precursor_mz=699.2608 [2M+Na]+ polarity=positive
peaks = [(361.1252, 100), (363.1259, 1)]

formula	C16H17F3N4O
precursor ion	C32H34F6N8NaO2+
instrument	Bruker timsTOF Pro 2
collision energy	40 eV
ccs	260.4
